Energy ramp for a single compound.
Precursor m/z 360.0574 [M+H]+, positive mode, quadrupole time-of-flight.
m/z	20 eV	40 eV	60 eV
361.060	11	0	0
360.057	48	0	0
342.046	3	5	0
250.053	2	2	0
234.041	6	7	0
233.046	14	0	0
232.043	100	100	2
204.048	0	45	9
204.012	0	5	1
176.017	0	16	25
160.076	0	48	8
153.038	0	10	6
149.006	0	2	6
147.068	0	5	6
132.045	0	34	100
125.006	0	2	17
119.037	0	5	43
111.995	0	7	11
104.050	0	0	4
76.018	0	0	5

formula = C17H14ClN3O2S
smiles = O=C(Nc1ccc(Cl)cn1)c1csc(-c2ccc(OCC)cc2)n1
name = N-(5-chloropyridin-2-yl)-2-(4-ethoxyphenyl)-1,3-thiazole-4-carboxamide
